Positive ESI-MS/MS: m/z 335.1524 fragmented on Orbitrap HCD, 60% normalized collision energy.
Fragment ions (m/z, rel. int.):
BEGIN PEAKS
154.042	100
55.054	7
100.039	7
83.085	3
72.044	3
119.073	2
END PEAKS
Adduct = [M+H]+
Neutral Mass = 334.1448
Formula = C18H23ClN2O2
Rdbe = 8
Smiles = c1cc(N2CC(C(=O)NC3CCCCC3)CC2=O)cc(Cl)c1C
